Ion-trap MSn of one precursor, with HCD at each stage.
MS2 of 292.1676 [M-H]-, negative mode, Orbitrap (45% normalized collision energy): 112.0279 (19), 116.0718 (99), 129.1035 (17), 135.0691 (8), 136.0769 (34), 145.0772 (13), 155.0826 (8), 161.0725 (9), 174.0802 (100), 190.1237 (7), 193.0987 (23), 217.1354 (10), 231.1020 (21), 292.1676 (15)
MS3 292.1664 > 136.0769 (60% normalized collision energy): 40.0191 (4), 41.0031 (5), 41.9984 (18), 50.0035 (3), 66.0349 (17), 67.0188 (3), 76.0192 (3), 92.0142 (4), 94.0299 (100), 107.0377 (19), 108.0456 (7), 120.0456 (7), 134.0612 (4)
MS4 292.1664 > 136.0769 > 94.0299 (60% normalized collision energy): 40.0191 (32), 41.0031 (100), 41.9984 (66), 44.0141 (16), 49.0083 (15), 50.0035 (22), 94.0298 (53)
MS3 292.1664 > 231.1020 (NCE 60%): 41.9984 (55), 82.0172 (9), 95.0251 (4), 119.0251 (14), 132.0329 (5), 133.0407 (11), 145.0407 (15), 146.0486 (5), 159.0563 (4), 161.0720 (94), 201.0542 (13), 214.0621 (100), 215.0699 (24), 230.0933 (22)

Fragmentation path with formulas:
C15H22N3O3- -(C7H12N2O2)-> C8H10NO- -(C3H6)-> C5H4NO-
FORMULA	C15H23N3O3
SMILES	CNC(=O)C(NC(=O)c1ccc(C(C)C)[nH]c1=O)C(C)C
